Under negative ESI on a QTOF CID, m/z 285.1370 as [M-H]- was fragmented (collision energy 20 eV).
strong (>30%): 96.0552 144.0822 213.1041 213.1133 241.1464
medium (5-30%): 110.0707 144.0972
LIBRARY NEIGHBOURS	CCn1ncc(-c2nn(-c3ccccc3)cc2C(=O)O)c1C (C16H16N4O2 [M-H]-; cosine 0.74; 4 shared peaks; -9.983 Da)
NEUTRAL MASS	286.1430
FORMULA	C15H18N4O2
PRECURSOR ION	C15H17N4O2-
NEUTRAL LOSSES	CO2 (carbon dioxide) to 241.1464
RDBE	9
GROUPS	carboxylic acid; tertiary amine; benzene ring
SMILES	CCn1ncnc1CN1Cc2ccccc2C(C(=O)O)C1
